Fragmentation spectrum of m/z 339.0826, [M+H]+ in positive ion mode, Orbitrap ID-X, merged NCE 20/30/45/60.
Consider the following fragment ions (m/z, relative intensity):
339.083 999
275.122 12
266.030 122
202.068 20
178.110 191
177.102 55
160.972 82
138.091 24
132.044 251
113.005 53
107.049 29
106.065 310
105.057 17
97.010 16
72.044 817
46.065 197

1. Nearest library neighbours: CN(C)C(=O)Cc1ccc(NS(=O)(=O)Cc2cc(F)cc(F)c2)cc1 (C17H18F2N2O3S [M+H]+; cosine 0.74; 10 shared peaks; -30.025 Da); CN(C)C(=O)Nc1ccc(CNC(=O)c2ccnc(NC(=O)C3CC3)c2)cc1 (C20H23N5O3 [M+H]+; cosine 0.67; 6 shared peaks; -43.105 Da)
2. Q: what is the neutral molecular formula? C15H18N2O3S2
3. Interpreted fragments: 178.110 C10H14N2O+; 132.044 C8H6NO+; 106.065 C7H8N+; 72.044 C3H6NO+; 46.065 C2H8N+
4. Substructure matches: amide; aniline nitrogen; sulfonamide; benzene ring; thiophene
5. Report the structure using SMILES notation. Cc1ccc(S(=O)(=O)Nc2ccc(CC(=O)N(C)C)cc2)s1
